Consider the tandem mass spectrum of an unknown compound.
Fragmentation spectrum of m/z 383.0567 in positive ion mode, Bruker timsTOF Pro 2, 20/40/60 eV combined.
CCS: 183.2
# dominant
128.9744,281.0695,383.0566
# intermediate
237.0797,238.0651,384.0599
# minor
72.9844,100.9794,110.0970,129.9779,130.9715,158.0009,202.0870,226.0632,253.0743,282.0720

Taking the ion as [M+H]+, the neutral mass is 383.0567 - 1.0073 = 382.0494 Da.
Mass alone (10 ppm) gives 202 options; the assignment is C17H16Cl2N2O4, error +1.9 ppm, RDBE 10.
Fragment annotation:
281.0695 C13H14ClN2O3+, loss of C4H3ClO
238.0651 C12H13ClNO2+, loss of C5H4ClNO2
237.0797 C12H14ClN2O+, loss of C5H3ClO3
128.9744 C5H2ClO2+, loss of C12H15ClN2O2
72.9844 C3H2Cl+, loss of C14H15ClN2O4
Answer: C17H16Cl2N2O4, O=C(c1ccc(Cl)o1)N1CC2CCCN(C(=O)c3ccc(Cl)o3)C2C1
